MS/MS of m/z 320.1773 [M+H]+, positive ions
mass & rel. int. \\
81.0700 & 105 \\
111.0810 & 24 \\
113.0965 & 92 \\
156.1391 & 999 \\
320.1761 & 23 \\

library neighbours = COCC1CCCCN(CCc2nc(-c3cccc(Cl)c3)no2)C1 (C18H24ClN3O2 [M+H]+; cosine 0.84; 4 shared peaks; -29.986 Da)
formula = C17H22FN3O2
precursor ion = C17H23FN3O2+
fragments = 156.1391 C9H18NO+, 113.0965 C7H13O+, 81.0700 C6H9+
smiles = COC1CCC(N(C)Cc2nnc(-c3ccc(F)cc3)o2)CC1
instrument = Bruker timsTOF Pro 2
collision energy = 20 eV
ccs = 181.9
